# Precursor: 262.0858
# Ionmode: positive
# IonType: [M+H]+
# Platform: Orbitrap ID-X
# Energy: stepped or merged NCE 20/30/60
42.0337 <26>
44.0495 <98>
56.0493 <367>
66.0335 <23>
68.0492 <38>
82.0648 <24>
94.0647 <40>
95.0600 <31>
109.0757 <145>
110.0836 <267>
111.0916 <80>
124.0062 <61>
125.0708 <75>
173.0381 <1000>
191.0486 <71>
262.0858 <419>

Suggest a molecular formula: C9H15N3O4S. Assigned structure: Cc1nn(C)c(C)c1S(=O)(=O)N(C)CC(=O)O.
